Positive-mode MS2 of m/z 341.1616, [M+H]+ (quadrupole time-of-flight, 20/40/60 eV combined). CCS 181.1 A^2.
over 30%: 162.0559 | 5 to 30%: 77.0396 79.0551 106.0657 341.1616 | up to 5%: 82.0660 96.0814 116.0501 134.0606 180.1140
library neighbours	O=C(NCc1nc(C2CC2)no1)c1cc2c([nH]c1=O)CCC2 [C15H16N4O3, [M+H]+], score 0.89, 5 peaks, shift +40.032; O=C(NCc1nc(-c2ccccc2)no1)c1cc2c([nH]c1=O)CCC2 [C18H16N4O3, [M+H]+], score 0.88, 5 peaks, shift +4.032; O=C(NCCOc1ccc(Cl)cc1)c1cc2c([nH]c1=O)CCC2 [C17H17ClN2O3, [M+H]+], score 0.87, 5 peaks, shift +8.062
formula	C18H20N4O3
smiles	Cc1nnc(C23CCC2CCN3C(=O)c2ccc(C3CC3)nc2O)o1
